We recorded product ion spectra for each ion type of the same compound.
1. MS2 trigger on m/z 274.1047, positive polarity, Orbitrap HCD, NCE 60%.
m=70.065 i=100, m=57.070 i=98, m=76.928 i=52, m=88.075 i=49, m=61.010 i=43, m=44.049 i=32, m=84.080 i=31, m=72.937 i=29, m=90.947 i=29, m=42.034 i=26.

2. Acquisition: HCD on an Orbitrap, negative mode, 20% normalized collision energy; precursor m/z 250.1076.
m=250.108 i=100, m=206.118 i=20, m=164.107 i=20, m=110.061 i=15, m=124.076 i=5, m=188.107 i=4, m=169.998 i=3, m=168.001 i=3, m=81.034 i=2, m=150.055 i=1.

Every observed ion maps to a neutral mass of 251.1155 from 274.1047 as [M+Na]+; 251.1149 from 250.1076 as [M-H]-.
Formula: C13H17NO4
Fragments: from the [M-H]- precursor, 206.118 C12H16NO2-; 188.107 C12H14NO-; 164.107 C10H14NO-; 124.076 C7H10NO-; 110.061 C6H8NO-
Smiles: Cc1cc(C)c(C(=O)N2CCCCC2C(=O)O)o1
